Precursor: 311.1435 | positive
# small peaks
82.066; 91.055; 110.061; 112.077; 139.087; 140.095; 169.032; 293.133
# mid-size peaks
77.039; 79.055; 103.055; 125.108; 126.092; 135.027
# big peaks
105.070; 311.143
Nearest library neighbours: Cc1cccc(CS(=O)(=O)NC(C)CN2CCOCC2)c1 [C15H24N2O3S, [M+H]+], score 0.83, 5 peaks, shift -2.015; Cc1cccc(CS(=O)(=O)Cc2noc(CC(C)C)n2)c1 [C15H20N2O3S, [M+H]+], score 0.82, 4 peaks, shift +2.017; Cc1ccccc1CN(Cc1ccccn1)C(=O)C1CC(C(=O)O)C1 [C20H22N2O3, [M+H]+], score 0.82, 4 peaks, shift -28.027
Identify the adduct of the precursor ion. [M+H]+
Formula: C15H22N2O3S
Peak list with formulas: 126.092 C7H12NO+; 125.108 C7H13N2+; 105.070 C8H9+; 103.055 C8H7+; 82.066 C5H8N+; 79.055 C6H7+; 77.039 C6H5+
Compound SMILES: CCc1ccccc1S(=O)(=O)NCC1CCN(C)C(=O)C1
Which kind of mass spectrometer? Bruker timsTOF Pro 2
Collision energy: 20/40/60 eV combined
